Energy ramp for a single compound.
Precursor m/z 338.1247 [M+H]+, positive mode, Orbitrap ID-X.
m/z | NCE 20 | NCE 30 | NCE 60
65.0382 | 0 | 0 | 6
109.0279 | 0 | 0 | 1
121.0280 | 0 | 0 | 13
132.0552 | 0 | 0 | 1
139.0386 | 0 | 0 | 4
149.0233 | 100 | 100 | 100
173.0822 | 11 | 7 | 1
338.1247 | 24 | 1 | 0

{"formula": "C17H15N5O3", "smiles": "Cn1cc(-c2nccnc2CNC(=O)c2ccc3c(c2)OCO3)cn1"}
